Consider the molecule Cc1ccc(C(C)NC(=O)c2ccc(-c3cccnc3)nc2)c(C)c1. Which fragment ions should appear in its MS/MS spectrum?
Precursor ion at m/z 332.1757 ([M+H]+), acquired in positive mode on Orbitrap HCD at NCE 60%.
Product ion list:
130.0651 = 6.1 C9H8N+; 133.1011 = 2.7 C10H13+; 155.0603 = 3.2 C10H7N2+; 156.0681 = 3.7 C10H8N2+; 157.0760 = 6.8 C10H9N2+; 173.0710 = 30.0; 182.0713 = 3.1 C11H8N3+; 200.0818 = 100.0 C11H10N3O+; 226.0978 = 2.3 C13H12N3O+
